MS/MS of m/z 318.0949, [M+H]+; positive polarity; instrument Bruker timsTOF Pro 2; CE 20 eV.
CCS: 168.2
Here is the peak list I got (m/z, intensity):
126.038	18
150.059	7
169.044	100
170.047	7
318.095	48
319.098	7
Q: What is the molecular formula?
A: C12H19N3O3S2
Q: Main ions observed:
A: 169.044 C7H9N2OS+; 150.059 C5H12NO2S+; 126.038 C6H8NS+
Q: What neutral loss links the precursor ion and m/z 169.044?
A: C5H11NO2S
Q: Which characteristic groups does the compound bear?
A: sulfone, urea, thiazole
Q: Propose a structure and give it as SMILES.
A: CCc1cnc(CNC(=O)N2CCCS(=O)(=O)CC2)s1
Q: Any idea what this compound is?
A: N-[(5-ethyl-1,3-thiazol-2-yl)methyl]-1,1-dioxo-1lambda6,4-thiazepane-4-carboxamide
